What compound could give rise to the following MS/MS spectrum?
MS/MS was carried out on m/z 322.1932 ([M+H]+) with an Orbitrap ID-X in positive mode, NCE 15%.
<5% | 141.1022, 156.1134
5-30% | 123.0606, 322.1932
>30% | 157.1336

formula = C17H24FN3O2
smiles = CC(=O)N1CCC(CN(C)C(=O)NCc2ccc(F)c(C)c2)C1
